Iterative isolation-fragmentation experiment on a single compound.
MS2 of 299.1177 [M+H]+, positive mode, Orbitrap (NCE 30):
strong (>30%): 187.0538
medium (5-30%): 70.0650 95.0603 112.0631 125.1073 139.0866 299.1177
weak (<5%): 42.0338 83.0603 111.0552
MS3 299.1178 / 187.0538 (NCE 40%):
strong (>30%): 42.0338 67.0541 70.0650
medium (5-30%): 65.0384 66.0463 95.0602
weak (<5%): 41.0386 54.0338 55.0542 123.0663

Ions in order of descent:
C12H19N4O3S+, minus C5H8N2O gives C7H11N2O2S+
Anyone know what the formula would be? C12H18N4O3S. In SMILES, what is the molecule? CCn1nc(C)c(S(=O)(=O)NCCc2cnoc2)c1C.
